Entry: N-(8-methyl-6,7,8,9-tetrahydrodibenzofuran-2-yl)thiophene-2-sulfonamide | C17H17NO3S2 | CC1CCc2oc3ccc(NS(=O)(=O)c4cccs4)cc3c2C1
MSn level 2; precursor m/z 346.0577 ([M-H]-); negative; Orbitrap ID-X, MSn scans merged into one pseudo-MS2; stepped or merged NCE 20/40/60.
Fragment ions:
- Abundant: 346.0574 [C17H16NO3S2-]
- Less abundant: 82.9958 [C4H3S-] 96.9989 240.0486 304.0102 [C14H10NO3S2-]
- Low abundance: 81.9879 [C4H2S-] 156.0454 [C10H6NO-] 157.0532 [C10H7NO-]
